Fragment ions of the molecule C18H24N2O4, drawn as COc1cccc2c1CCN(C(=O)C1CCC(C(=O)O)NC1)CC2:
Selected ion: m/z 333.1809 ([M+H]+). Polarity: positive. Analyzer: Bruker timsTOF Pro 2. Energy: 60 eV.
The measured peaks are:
80.050, 6.3
82.066, 51.4
91.055, 39.9
98.061, 43.8
103.054, 8.8
105.070, 11.1
107.050, 6.4
110.060, 10.1
115.055, 7.7
117.070, 20.8
119.086, 46.8
121.065, 14.2
128.068, 14.1
129.071, 9.1
131.049, 9.8
134.073, 14.8
146.073, 26.2
149.096, 100.0
161.096, 45.7
178.123, 47.9
Ion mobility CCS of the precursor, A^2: 176.1
